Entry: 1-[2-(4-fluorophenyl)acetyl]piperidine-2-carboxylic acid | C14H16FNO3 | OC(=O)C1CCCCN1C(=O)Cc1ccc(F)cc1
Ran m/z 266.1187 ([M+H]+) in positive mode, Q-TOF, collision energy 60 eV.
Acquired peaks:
109.045[1000],89.039[42],
84.081[523],83.029[266]
CCS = 157.9
